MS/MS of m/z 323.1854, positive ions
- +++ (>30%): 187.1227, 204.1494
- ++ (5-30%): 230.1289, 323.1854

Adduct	[M+H]+
Formula	C19H22N4O
Fragments	230.1289 C13H16N3O+; 204.1494 C12H18N3+; 187.1227 C12H15N2+
Smiles	CCC(C)C(NC(=O)Nc1ccccc1)c1nc2ccccc2[nH]1
Instrument	Orbitrap ID-X
Collision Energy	NCE 20
